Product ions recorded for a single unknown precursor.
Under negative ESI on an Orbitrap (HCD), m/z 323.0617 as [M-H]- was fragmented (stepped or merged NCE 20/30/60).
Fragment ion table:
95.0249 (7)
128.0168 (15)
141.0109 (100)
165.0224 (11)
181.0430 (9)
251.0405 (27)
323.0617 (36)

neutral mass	324.0699
formula	C15H17ClN2O2S
rdbe	8
smiles	Cc1cc(Cl)ccc1OC(C)C(=O)Nc1nc(C)c(C)s1
name	2-(4-chloro-2-methylphenoxy)-N-(4,5-dimethyl-1,3-thiazol-2-yl)propanamide
